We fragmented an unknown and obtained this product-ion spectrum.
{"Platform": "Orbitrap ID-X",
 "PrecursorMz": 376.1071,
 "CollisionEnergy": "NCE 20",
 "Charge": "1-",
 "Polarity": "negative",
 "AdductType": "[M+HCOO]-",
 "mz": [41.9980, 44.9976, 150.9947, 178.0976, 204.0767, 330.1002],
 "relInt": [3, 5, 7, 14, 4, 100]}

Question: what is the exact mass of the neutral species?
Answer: 331.1088
Question: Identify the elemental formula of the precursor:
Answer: C18H19ClN3O4-
Question: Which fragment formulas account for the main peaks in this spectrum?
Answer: 330.1002 C17H17ClN3O2-
Question: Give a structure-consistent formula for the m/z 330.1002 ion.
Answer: C17H17ClN3O2-
Question: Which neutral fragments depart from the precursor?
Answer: CH2O2 (formic acid from the adduct) to 330.1002
Question: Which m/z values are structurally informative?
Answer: 41.9980 = cyanate
Question: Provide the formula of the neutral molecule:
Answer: C17H18ClN3O2
Question: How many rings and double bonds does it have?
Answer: 10
Question: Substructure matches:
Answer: amide; benzene ring; pyridine; aryl chloride
Question: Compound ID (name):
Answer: N-(2-{[(4-chlorophenyl)acetyl]amino}ethyl)-6-methylnicotinamide
Question: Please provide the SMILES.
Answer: n1cc(C(=O)NCCNC(=O)Cc2ccc(Cl)cc2)ccc1C
